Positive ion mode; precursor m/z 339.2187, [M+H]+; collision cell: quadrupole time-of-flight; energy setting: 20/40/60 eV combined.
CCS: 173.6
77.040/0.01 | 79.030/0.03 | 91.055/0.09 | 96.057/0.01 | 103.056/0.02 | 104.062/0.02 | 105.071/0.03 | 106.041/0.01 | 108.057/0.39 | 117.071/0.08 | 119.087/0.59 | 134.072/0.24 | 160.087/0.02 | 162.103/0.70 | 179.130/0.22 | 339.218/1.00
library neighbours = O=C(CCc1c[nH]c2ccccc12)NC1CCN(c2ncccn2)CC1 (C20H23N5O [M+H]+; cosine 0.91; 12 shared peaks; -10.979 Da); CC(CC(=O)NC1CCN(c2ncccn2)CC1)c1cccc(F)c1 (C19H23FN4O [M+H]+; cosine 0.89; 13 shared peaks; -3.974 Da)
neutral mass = 338.2107
formula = C20H26N4O
fragments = 179.130 C9H15N4+; 162.103 C9H12N3+; 134.072 C7H8N3+; 119.087 C9H11+; 117.071 C9H9+; 108.057 C5H6N3+; 91.055 C7H7+; 79.030 C4H3N2+
diagnostic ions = 91.055 = benzyl/tropylium
smiles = Cc1ccccc1C(C)CC(=O)NC1CCN(c2ncccn2)CC1
